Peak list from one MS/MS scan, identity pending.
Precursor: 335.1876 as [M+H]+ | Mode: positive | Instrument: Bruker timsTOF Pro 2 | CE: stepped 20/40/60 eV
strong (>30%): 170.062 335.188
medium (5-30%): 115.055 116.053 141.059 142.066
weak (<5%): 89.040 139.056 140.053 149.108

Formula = C20H22N4O
Smiles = Cn1ccnc1C1CCCN(C(=O)c2ccc(C3(C#N)CC3)cc2)C1
